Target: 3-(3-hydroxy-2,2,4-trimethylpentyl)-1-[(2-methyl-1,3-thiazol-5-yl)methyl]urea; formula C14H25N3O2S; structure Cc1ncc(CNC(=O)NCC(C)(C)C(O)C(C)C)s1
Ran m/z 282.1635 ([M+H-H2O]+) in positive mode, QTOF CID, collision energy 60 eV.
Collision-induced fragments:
peaks:
  - [68.0509, 0.06, "C4H6N+"]
  - [70.9946, 0.14]
  - [72.0033, 0.03]
  - [73.0095, 0.03]
  - [86.0074, 0.08, "C3H4NS+"]
  - [98.0068, 0.04, "C4H4NS+"]
  - [100.0211, 0.27, "C4H6NS+"]
  - [112.0185, 0.14]
  - [112.0237, 0.21, "C5H6NS+"]
  - [113.0303, 1.00, "C5H7NS+"]
  - [115.0304, 0.03]
  - [155.0281, 0.73, "C6H7N2OS+"]
